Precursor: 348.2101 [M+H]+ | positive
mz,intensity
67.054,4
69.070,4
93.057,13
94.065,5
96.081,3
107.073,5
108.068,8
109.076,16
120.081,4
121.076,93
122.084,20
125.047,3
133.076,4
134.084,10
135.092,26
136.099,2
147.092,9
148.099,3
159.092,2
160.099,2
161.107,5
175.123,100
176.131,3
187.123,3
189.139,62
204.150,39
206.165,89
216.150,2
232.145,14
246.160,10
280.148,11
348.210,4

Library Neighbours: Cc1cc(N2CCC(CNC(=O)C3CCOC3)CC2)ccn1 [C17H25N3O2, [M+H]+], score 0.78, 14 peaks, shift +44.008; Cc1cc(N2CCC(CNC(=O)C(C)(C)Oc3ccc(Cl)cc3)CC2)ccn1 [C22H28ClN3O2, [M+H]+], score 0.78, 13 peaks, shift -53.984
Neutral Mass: 347.2031
Candidate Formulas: C11H25N9O4 (-0.4 ppm), C19H29N3OS (-0.9 ppm), C13H28F3N3O4 (-1.1 ppm), C14H29F4N3S (+2.9 ppm), C20H30NO2P (+4.1 ppm); 14 CHNOPSFCl formulas within 5 ppm
Formula: C19H29N3OS
Smiles: Cc1cc(N2CCC(CNC(=O)CSC3CCCC3)CC2)ccn1
Instrument: Orbitrap ID-X
Collision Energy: NCE 75%
